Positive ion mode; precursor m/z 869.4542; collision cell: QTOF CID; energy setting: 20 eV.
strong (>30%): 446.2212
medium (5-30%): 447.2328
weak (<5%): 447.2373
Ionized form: [2M+Na]+. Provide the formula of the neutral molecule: C25H30FN3O2. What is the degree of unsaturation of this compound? 12.
